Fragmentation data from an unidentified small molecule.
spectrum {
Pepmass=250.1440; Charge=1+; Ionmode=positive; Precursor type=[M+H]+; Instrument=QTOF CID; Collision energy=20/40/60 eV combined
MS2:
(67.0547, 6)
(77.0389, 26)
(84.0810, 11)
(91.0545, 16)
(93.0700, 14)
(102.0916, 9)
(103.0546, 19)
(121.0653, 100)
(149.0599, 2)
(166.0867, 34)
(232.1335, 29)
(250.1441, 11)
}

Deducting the [M+H]+ adduct from the precursor gives 250.1440 - 1.0073 = 249.1367 Da.
Neutral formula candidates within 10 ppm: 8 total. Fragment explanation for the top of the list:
C14H19NO3 +0.9 ppm, 100%
C7H19N7OS -1.8 ppm, 39%
C8H20N5O2P +5.1 ppm, 39%
C7H16FN7O2 +7.1 ppm, 84%
C12H16FN5 -9.0 ppm, 35%
Most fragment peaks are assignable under C14H19NO3, so it is kept (+0.9 ppm, RDBE 6).
Diagnostic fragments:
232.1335 C14H18NO2+, loss of water (H2O)
166.0867 C9H12NO2+, loss of C5H8O
121.0653 C8H9O+, loss of C6H11NO2
103.0546 C8H7+, loss of C6H13NO3
77.0389 C6H5+, loss of C8H15NO3; phenyl
Substructures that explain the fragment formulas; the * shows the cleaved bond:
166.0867 *NC(=O)C(C)c1cccc(O)c1
121.0653 *C(C)c1cccc(O)c1
103.0546 *c1cccc(C(*)C)c1
77.0389 *c1cccc(*)c1
Taken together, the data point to CC(C(=O)NC1CCC(O)C1)c1cccc(O)c1 (C14H19NO3).
Note: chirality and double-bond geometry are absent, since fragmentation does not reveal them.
